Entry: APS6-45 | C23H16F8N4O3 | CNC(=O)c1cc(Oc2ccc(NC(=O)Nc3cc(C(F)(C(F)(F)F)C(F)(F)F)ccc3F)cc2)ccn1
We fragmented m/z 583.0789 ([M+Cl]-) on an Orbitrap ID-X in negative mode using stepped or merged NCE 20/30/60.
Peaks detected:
|m/z|INTENSITY|Ion|
|---|---|---|
|197.9963|24||
|218.0029|73||
|227.1046|23||
|238.0088|228||
|242.0917|30||
|258.0147|220||
|268.0715|31||
|278.0209|999||
|527.0970|24|C23H14F7N4O3-|
|547.1013|110|C23H15F8N4O3-|
